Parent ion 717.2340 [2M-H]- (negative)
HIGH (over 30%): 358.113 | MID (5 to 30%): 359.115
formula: C16H22FNO5S
fragments: 358.113 C16H21FNO5S-
instrument: Bruker timsTOF Pro 2
collision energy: 20 eV
ccs: 252.0
